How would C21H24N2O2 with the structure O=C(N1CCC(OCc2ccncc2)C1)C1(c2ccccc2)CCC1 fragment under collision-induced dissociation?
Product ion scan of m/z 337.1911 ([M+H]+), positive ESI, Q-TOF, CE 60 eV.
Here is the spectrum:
<mz_array>103.055 91.054 131.086 117.070 115.055 77.039 116.062 129.070 108.045 172.113 109.052</mz_array>
<intensity_array>100 58 22 14 13 13 13 10 9 9 8</intensity_array>
<label>"C8H7+" "C7H7+" "C10H11+" "C9H9+" "C9H7+" "C6H5+" "C9H8+" "C10H9+" "C6H6NO+" "C12H14N+" "C6H7NO+"</label>
